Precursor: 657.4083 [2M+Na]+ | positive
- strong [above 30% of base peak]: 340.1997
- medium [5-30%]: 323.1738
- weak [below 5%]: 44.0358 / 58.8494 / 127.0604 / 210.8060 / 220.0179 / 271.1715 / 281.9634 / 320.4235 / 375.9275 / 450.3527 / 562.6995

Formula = C18H27N3O2
Name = [(2S)-1-oxo-1-(3-{[4-(propan-2-yl)phenyl]methyl}pyrrolidin-1-yl)propan-2-yl]urea
Smiles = CC(NC(N)=O)C(=O)N1CCC(Cc2ccc(C(C)C)cc2)C1
Instrument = Bruker timsTOF Pro 2
Collision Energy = 60 eV
Ccs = 270.1
